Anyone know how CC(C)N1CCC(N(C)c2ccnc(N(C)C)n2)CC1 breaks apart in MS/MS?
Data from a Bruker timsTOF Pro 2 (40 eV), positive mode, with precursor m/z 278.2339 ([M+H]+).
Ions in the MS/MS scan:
82.066 -- 0.04 [C5H8N+] / 84.082 -- 0.49 [C5H10N+] / 124.088 -- 0.03 [C6H10N3+] / 124.112 -- 0.06 [C8H14N+] / 126.128 -- 1.00 [C8H16N+] / 153.114 -- 0.09 [C7H13N4+]
Collision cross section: 172.2
